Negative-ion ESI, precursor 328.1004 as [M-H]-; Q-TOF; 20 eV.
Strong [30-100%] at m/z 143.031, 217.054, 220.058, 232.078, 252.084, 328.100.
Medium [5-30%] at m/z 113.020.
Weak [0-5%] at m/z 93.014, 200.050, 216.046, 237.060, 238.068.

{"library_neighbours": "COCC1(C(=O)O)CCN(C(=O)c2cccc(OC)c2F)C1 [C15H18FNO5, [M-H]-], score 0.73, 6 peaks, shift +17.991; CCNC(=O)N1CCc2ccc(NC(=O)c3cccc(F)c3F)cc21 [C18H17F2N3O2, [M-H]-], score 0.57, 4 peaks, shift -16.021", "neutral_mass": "329.1075", "formula": "C15H17F2NO5", "precursor_ion": "C15H16F2NO5-", "fragments": "232.078 C13H11FNO2-, 220.058 C12H8F2NO-, 143.031 C7H5F2O-", "smiles": "COCC1(C(=O)O)CCN(C(=O)c2c(F)ccc(F)c2OC)C1"}
